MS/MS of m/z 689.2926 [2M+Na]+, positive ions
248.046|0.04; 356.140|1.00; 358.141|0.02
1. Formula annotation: C17H23N3O2S
2. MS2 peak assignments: 356.140 C17H23N3NaO2S+; 248.046 C9H11N3NaO2S+
3. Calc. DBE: 8
4. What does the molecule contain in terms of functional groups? amide; urea; thiophene
5. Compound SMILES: NC(=O)NC(CC(=O)N1CC2(CCC2)C1C1CC1)c1cccs1
6. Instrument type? Bruker timsTOF Pro 2
7. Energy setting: 40 eV
8. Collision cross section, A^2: 265.6
